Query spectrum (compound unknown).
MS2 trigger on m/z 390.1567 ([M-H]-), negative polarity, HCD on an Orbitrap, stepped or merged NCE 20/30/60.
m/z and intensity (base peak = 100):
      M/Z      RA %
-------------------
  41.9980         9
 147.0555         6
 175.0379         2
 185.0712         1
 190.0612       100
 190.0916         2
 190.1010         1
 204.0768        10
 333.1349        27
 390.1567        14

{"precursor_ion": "C21H20N5O3-", "fragments": "204.0768 C10H10N3O2-; 190.0612 C9H8N3O2-; 41.9980 CNO-", "formula": "C21H21N5O3", "smiles": "Cc1cc(C(=O)NCCc2c[nH]c3ccccc23)c2c(=O)n(C)c(=O)n(C)c2n1", "name": "N-[2-(1H-INDOL-3-YL)ETHYL]-1,3,7-TRIMETHYL-2,4-DIOXO-1H,2H,3H,4H-PYRIDO[2,3-D]PYRIMIDINE-5-CARBOXAMIDE"}
